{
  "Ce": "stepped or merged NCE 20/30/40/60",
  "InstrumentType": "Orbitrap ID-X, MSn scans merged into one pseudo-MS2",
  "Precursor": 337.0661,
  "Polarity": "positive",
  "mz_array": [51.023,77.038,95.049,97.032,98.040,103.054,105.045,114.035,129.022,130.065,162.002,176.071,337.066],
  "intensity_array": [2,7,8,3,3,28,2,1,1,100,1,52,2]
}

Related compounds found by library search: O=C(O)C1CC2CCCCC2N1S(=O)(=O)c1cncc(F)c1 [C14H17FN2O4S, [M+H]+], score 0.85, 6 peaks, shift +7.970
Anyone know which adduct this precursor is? [M+H]+
Candidate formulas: C16H17O4PS (+0.9 ppm), C7H15ClF2N6O3S (+1.6 ppm), C15H13FN2O4S (+2.4 ppm), C11H12N8OS2 (+3.8 ppm); 56 CHNOPSFCl formulas within 5 ppm
Assigned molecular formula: C15H13FN2O4S
Fragmentation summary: 176.071 C10H10NO2+, 130.065 C9H8N+, 103.054 C8H7+
What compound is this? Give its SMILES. O=C(O)C1Cc2ccccc2CN1S(=O)(=O)c1cncc(F)c1
Identity: (3S)-2-[(5-fluoropyridin-3-yl)sulfonyl]-1,2,3,4-tetrahydroisoquinoline-3-carboxylic acid
